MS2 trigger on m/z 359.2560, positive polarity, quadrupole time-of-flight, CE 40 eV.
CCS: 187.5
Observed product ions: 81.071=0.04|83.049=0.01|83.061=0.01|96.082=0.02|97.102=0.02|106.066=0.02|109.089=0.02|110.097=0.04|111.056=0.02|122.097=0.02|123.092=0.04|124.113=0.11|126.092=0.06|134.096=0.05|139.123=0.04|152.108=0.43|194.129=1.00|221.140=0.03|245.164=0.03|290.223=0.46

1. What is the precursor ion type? [M+H]+
2. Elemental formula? C19H30N6O
3. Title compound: 3-[(3-cycloheptyl-1,2,4-oxadiazol-5-yl)methyl]-1-[2-(1H-1,2,4-triazol-1-yl)ethyl]piperidine
4. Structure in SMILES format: n1cncn1CCN1CCCC(Cc2nc(C3CCCCCC3)no2)C1
